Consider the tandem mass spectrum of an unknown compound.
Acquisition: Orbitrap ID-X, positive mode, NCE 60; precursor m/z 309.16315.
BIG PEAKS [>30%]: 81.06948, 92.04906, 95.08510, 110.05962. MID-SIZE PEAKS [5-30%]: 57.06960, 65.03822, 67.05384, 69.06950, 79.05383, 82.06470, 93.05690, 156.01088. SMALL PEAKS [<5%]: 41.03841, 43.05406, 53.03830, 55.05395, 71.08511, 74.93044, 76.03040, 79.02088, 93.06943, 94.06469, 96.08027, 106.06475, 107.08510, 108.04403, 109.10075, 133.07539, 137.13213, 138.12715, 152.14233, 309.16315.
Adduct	[M+H]+
Formula	C16H24N2O2S
Class	Benzene and substituted derivatives / Benzenesulfonamides
Smiles	CC1(C)CC2CC(C)(CN2S(=O)(=O)c2cccc(N)c2)C1
Name	3-[(1,3,3-trimethyl-6-azabicyclo[3.2.1]oct-6-yl)sulfonyl]phenylamine
